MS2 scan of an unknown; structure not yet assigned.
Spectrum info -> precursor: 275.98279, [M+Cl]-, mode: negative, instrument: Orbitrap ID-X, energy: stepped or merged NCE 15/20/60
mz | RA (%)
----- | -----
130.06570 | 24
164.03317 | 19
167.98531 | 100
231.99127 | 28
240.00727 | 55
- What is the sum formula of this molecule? C10H8ClNO4
- Which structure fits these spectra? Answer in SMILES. O=C(O)CCn1c(=O)oc2cc(Cl)ccc21
